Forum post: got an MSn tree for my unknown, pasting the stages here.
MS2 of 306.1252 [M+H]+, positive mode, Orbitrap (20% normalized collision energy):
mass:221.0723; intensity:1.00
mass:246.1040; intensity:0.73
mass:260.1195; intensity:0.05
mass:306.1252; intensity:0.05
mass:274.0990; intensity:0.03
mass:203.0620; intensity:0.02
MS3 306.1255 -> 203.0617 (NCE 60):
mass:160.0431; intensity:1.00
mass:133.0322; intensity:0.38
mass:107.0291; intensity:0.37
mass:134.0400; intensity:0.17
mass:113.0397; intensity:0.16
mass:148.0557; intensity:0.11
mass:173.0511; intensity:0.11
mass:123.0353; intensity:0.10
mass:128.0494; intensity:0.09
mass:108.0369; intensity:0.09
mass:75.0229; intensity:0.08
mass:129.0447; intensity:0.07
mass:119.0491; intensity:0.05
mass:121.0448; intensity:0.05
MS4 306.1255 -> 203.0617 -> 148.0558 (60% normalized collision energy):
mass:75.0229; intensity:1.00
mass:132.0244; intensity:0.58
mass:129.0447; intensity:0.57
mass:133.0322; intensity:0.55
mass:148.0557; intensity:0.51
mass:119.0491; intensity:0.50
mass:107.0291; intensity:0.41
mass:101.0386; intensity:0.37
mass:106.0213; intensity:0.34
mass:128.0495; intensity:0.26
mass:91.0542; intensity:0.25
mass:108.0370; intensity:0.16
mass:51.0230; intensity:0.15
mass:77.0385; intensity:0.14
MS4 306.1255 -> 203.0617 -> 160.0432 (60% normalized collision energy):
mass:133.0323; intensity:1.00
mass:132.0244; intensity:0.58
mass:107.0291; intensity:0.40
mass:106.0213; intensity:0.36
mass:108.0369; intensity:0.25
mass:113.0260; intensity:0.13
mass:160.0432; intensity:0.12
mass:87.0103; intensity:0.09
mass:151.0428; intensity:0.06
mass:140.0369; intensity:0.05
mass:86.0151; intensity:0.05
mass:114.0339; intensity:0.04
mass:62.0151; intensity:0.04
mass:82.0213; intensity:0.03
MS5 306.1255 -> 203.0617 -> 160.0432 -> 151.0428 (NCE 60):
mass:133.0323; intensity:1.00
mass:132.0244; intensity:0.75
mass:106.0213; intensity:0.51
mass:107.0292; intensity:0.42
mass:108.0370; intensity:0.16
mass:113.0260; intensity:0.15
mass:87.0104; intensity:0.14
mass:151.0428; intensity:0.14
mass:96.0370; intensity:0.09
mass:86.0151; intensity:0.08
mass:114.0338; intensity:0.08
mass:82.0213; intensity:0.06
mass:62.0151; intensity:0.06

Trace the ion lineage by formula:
C15H17FN3O3+ -(C4H9NO2)-> C11H8FN2O+ -(C2HNO)-> C9H7FN+
C15H17FN3O3+ -(C4H9NO2)-> C11H8FN2O+ -(C2H3O)-> C9H5FN2+
formula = C15H16FN3O3
smiles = COC(=O)C(C)NC(=O)c1cc(C)n(-c2cccc(F)c2)n1
